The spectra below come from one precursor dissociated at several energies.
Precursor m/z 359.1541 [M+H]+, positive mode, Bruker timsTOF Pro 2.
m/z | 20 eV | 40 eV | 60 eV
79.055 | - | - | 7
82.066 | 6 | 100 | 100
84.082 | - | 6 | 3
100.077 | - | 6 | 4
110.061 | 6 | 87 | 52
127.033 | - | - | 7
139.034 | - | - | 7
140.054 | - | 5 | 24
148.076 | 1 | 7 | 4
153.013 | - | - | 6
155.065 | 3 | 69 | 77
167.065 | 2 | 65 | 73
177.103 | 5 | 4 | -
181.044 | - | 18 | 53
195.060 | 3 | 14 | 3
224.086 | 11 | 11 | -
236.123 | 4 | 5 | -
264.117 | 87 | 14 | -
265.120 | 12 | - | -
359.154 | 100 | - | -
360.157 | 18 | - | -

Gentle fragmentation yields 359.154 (C18H23N4O2S+) as the main ion, while stronger fragmentation makes 82.066 (C5H8N+) the main ion.
Which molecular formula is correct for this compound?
C18H22N4O2S
Write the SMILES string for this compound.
O=C(CN1CCC(Oc2ccccn2)C1)Nc1nc2c(s1)CCCC2
Proper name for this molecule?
2-[3-(pyridin-2-yloxy)pyrrolidin-1-yl]-N-(4,5,6,7-tetrahydro-1,3-benzothiazol-2-yl)acetamide
